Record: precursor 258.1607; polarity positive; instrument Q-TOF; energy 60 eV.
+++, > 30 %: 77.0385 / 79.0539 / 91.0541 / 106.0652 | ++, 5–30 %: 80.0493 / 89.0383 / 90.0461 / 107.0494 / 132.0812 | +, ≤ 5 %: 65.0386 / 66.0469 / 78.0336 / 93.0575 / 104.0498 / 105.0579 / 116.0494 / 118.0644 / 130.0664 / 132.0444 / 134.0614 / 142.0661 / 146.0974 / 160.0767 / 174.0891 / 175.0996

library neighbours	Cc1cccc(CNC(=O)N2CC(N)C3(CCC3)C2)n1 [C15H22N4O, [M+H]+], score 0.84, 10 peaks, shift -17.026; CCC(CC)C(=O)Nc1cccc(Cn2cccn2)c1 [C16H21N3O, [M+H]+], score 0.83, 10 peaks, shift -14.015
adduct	[M+H]+
candidate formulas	C7H21ClFN7 (+1.3 ppm), C15H19N3O (+2.4 ppm), C14H24ClNO (-4.7 ppm), C9H21F2N3O3 (-6.5 ppm), C10H19F4N3 (+7.4 ppm); 8 CHNOPSFCl formulas within 10 ppm
formula	C15H19N3O
rdbe	8
groups	amide; benzene ring; pyrazole
smiles	CC(C)(C)C(=O)Nc1cccc(Cn2cccn2)c1
